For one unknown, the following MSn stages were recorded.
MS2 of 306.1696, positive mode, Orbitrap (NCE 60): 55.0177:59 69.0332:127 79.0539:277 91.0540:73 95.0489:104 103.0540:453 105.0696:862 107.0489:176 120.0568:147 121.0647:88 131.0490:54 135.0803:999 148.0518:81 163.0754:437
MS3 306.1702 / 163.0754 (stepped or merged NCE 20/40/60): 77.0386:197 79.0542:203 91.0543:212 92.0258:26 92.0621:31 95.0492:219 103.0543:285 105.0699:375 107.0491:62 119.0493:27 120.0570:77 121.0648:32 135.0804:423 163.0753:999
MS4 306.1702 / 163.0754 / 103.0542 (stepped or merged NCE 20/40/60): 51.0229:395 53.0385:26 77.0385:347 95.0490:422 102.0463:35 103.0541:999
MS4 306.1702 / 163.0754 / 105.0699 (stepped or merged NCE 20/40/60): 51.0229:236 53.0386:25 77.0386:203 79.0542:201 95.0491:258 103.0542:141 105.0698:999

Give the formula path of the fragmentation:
C17H24NO4+, minus C7H13NO2 gives C10H11O2+, minus C2H4O2 gives C8H7+
C17H24NO4+, minus C7H13NO2 gives C10H11O2+, minus C2H2O2 gives C8H9+
{"adduct": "[M+H]+", "formula": "C17H23NO4", "smiles": "CCC1OCCC1C(=O)NC1CCOc2ccc(OC)cc21"}
